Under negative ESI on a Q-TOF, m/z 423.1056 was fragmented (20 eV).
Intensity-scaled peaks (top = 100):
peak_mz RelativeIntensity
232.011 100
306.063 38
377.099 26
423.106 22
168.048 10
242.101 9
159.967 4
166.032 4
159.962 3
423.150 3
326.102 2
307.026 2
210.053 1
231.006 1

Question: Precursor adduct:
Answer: [M+HCOO]-
Question: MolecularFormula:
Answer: C18H22N2O3S2
Question: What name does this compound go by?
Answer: N-(2-{5-[(7-ethyl-2,3-dihydro-1H-indol-1-yl)sulfonyl]thiophen-2-yl}ethyl)acetamide
Question: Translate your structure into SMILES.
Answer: CCc1cccc2c1N(S(=O)(=O)c1ccc(CCNC(C)=O)s1)CC2
